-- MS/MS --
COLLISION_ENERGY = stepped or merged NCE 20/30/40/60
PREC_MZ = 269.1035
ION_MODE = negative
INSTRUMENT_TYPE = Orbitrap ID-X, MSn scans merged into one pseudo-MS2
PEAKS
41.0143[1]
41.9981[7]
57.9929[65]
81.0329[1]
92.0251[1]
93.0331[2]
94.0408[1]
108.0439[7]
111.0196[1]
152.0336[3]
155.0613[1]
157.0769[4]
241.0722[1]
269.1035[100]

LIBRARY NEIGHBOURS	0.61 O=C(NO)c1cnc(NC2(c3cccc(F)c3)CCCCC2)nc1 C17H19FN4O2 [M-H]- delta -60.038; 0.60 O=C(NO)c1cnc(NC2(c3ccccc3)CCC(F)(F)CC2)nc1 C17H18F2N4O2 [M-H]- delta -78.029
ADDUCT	[M-H]-
CANDIDATE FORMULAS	C9H14F4N4O (+1.5 ppm), C14H22OS2 (-1.6 ppm), C14H14N4O2 (-3.3 ppm); 11 CHNOPSFCl formulas within 5 ppm
FORMULA	C14H14N4O2
FRAGMENTS	108.0439 C4H4N4-; 57.9929 CNO2-; 41.9981 CNO-
RDBE	10
SMILES	O=C(NO)c1cnc(NC2(c3ccccc3)CC2)nc1
